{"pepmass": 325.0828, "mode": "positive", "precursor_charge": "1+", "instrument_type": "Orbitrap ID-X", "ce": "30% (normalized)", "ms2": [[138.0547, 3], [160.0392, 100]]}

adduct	[M+H]+
formula	C17H12N2O5
groups	amide, imide, benzene ring
smiles	O=C(CN1C(=O)c2ccccc2C1=O)Nc1ccc2c(c1)OCO2
